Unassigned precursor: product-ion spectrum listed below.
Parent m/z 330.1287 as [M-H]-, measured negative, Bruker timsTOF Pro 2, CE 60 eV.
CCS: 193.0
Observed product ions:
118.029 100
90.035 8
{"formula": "C17H21N3O2S", "groups": "phenol, benzene ring", "smiles": "s1c(NC2CCOC3(CCCC3)C2)nnc1-c1ccc(O)cc1"}
